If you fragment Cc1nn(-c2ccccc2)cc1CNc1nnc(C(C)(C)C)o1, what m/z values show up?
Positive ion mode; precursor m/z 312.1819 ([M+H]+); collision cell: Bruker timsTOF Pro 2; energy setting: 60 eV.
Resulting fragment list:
mass         INTENSITY
-------------------------
68.0494      0.05
77.0385      1.00
78.0461      0.04
102.0460     0.07
103.0546     0.88
104.0494     0.09
115.0565     0.03
118.0666     0.06
119.0603     0.03
128.0494     0.27
128.0641     0.11
129.0601     0.08
130.0658     0.76
132.0679     0.04
143.0597     0.05
143.0735     0.05
144.0824     0.09
155.0620     0.06
156.0700     0.12
171.0930     0.45
